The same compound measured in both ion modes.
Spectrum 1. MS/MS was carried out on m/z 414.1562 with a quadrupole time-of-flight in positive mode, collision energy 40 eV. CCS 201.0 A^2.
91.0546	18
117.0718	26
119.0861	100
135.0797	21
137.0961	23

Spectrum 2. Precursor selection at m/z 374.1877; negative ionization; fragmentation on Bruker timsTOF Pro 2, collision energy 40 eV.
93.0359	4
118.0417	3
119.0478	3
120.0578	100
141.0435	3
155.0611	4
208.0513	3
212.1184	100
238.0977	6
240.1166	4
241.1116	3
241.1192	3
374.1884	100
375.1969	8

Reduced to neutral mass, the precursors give 375.1930 from 414.1562 as [M+K]+, 375.1950 from 374.1877 as [M-H]-.
Best-fit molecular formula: C23H25N3O2
Which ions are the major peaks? from the [M+K]+ precursor, 137.0961 C9H13O+; 135.0797 C9H11O+; 119.0861 C9H11+; 117.0718 C9H9+; 91.0546 C7H7+
Top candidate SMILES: COc1ccc(C(C)C(=O)Nc2c(C)c(C3CC3)nn2-c2ccccc2)cc1
What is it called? N-(3-cyclopropyl-4-methyl-1-phenyl-1H-pyrazol-5-yl)-2-(4-methoxyphenyl)propanamide
